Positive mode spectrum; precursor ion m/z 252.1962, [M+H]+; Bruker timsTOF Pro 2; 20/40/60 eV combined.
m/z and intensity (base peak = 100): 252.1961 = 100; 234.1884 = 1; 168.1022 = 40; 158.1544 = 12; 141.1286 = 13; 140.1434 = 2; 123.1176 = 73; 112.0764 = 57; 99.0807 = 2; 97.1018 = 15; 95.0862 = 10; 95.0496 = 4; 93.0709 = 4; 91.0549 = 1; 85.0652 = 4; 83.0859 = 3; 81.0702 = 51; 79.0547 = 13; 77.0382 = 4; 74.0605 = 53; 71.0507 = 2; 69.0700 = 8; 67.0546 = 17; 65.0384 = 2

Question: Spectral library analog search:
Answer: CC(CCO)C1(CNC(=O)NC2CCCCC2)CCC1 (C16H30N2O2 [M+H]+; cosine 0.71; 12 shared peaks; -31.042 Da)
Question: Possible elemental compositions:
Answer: C8H25N7S (-1.2 ppm), C15H25NO2 (+1.6 ppm), C12H26FNO3 (-3.0 ppm), C10H26ClN5 (+5.0 ppm); 5 CHNOPSFCl formulas within 10 ppm
Question: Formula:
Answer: C15H25NO2
Question: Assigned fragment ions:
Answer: 168.1022 C9H14NO2+; 123.1176 C9H15+; 112.0764 C6H10NO+; 97.1018 C7H13+; 81.0702 C6H9+; 79.0547 C6H7+; 74.0605 C3H8NO+; 67.0546 C5H7+
Question: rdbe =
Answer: 4
Question: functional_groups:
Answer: amide
Question: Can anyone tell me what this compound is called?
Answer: N-(2-tert-butyloxan-4-yl)cyclopent-3-ene-1-carboxamide
Question: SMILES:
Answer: CC(C)(C)C1CC(NC(=O)C2CC=CC2)CCO1
